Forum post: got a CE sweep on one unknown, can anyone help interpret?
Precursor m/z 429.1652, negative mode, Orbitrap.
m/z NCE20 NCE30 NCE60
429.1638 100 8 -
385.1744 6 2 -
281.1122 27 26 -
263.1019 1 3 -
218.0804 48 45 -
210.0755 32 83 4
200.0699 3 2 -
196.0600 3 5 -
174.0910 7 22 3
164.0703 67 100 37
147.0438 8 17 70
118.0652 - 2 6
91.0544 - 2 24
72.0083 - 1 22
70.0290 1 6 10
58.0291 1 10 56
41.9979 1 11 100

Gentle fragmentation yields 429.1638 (C22H25N2O7-) as the main ion, while stronger fragmentation makes 41.9979 (CNO-) the main ion.
Adduct	[M-H]-
Fragments	281.1122 C13H17N2O5-; 218.0804 C12H12NO3-; 210.0755 C10H12NO4-; 174.0910 C11H12NO-; 164.0703 C9H10NO2-; 41.9979 CNO-
Formula	C22H26N2O7
Smiles	COc1cc(C(=O)NCCC(=O)NC(Cc2ccccc2)C(=O)O)cc(OC)c1OC
